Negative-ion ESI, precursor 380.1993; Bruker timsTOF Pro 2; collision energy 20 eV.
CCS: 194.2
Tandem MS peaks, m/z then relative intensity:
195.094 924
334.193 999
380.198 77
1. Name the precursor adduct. [M+HCOO]-
2. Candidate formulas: C18H26FN3O2 (+0.6 ppm), C13H29N5O3S (+5.9 ppm), C18H29N3OS (-6.1 ppm), C16H25F4N3 (+7.9 ppm), C15H30FN3O2S (-9.5 ppm); 18 CHNOPSFCl formulas within 10 ppm
3. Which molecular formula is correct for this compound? C18H26FN3O2
4. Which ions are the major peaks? 334.193 C18H25FN3O2-, 195.094 C10H12FN2O-
5. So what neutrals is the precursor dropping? CH2O2 (formic acid from the adduct) to 334.193
6. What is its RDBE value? 7
7. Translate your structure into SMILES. CC1CCCCC1NC(=O)NCC(=O)NCCc1ccc(F)cc1
